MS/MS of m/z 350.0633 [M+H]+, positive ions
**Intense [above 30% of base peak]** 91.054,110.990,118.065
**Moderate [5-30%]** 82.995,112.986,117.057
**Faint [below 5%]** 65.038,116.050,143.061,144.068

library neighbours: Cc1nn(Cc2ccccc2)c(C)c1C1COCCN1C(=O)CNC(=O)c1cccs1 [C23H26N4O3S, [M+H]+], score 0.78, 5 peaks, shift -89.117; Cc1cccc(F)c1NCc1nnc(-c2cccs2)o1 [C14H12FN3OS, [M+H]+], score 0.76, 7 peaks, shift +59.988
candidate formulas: C12H16NO9P (-0.7 ppm), C15H15N3O3S2 (+1.5 ppm), C15H12FN3O4S (+7.9 ppm); 106 CHNOPSFCl formulas within 10 ppm
formula: C15H15N3O3S2
name: 2-(methanesulfonylmethyl)-N-{[5-(thiophen-2-yl)-1,2,4-oxadiazol-3-yl]methyl}aniline
smiles: CS(=O)(=O)Cc1ccccc1NCc1noc(-c2cccs2)n1
instrument: Bruker timsTOF Pro 2
collision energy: 60 eV
ccs: 171.8
